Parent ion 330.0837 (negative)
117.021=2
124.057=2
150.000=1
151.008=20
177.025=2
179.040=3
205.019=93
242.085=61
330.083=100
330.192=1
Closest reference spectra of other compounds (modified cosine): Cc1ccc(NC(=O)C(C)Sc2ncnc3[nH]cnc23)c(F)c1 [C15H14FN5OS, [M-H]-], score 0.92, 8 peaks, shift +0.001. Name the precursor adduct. [M-H]-. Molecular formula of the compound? C15H14FN5OS. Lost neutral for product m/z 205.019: C7H8FN. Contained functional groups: amide, thioether, benzene ring, imidazole, pyrimidine, aryl fluoride. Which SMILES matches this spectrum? Cc1ccc(F)cc1NC(=O)C(C)Sc1ncnc2[nH]cnc12. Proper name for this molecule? N-(5-fluoro-2-methylphenyl)-2-(9H-purin-6-ylsulfanyl)propanamide. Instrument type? Bruker timsTOF Pro 2. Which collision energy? 20 eV. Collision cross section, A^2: 172.7.
